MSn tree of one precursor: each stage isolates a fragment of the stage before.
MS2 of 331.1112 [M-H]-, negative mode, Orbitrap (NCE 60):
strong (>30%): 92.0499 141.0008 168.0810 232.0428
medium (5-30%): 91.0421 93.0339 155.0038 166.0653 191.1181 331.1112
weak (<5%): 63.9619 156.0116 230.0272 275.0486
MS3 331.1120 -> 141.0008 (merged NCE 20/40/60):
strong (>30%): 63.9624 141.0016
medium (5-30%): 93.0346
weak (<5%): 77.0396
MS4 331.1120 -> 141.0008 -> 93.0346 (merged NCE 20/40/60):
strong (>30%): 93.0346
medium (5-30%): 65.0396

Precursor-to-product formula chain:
C17H19N2O3S- -(C11H14N2O)-> C6H5O2S- -(OS)-> C6H5O-
FORMULA: C17H20N2O3S
SMILES: CCC(C)NC(=O)c1ccccc1NS(=O)(=O)c1ccccc1
NAME: N-(sec-butyl)-2-[(phenylsulfonyl)amino]benzamide
